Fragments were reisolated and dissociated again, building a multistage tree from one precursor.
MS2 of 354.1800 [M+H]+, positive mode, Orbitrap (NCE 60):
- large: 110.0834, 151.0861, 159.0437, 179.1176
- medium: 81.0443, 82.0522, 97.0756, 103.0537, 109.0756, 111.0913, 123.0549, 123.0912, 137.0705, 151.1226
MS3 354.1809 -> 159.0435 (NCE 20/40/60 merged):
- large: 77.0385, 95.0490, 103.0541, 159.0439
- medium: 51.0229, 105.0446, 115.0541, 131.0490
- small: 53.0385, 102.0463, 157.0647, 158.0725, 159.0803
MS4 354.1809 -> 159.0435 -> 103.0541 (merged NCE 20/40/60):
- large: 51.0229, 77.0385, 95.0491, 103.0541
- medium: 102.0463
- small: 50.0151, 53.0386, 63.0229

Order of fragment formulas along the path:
C20H24N3O3+ -(C10H17N3O)-> C10H7O2+ -(C2O2)-> C8H7+
1. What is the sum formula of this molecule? C20H23N3O3
2. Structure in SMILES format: CCn1ccnc1C1OCCCC1NC(=O)c1oc2ccccc2c1C
